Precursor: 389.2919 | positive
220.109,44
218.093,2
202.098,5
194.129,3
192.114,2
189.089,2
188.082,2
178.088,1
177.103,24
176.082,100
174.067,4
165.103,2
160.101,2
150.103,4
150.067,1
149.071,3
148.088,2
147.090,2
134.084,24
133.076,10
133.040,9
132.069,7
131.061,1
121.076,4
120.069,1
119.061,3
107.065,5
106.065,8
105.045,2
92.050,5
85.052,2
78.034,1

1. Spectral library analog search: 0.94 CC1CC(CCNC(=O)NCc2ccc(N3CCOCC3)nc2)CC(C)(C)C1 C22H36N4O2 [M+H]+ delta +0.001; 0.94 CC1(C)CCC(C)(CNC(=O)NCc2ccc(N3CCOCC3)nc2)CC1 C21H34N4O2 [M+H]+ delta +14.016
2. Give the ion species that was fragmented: [M+H]+
3. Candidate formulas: C22H36N4O2 (+2.1 ppm), C19H37F5N2 (-7.9 ppm), C27H36N2 (-8.3 ppm); 18 CHNOPSFCl formulas within 10 ppm
4. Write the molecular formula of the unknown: C22H36N4O2
5. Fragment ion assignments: 220.109 C11H14N3O2+; 177.103 C10H13N2O+; 176.082 C9H10N3O+
6. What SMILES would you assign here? CC1CCC(C(C)C)C(CNC(=O)NCc2ccc(N3CCOCC3)nc2)C1
7. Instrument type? Bruker timsTOF Pro 2
8. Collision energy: 60 eV
9. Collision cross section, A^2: 207.8
